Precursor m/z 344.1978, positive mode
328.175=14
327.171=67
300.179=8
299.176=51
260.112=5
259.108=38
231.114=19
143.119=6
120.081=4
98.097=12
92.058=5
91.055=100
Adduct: [M+H]+
Candidate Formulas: C16H32ClF2NS (-2.0 ppm), C19H25N3O3 (+2.7 ppm), C13H26N7O2P (+5.7 ppm); 40 CHNOPSFCl formulas within 10 ppm
Formula: C19H25N3O3
Fragments: 327.171 C19H23N2O3+; 299.176 C18H23N2O2+; 259.108 C14H15N2O3+; 231.114 C13H15N2O2+; 143.119 C7H15N2O+; 120.081 C8H10N+; 98.097 C6H12N+; 91.055 C7H7+
Smiles: NC(=O)CN(C(=O)C1CC(=O)N(Cc2ccccc2)C1)C1CCCC1
Name: 2-[1-(1-benzyl-5-oxopyrrolidin-3-yl)-N-cyclopentylformamido]acetamide
Instrument: Bruker timsTOF Pro 2
Collision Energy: stepped 20/40/60 eV
Ccs: 181.8
